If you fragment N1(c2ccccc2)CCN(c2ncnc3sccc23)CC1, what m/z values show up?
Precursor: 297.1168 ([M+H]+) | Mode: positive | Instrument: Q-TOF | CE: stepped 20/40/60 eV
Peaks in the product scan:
large (30-100%)	151.033, 178.044 [C8H8N3S+], 297.117 [C16H17N4S+]
medium (5-30%)	77.038 [C6H5+], 110.006, 120.081 [C8H10N+], 125.018, 134.006, 135.002 [C6H3N2S+], 137.017 [C6H5N2S+], 204.060 [C10H10N3S+]
small (0-5%)	80.049, 91.054 [C7H7+], 104.050 [C7H6N+], 118.063, 124.022, 150.025, 161.108 [C10H13N2+], 164.028 [C7H6N3S+], 180.042
